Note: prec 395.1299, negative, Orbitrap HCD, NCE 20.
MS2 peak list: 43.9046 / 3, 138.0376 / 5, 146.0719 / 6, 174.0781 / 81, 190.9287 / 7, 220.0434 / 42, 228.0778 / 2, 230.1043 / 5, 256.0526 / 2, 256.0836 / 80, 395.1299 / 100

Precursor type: [M-H]-. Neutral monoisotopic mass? 396.1368. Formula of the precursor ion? C19H19N6O2S-. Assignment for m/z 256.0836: C12H10N5O2-. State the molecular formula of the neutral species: C19H20N6O2S. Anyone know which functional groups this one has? amide; benzene ring; thiophene. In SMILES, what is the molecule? Cn1nnnc1-c1cccc(NC(=O)CCC(=O)N2CCc3sccc3C2)c1.
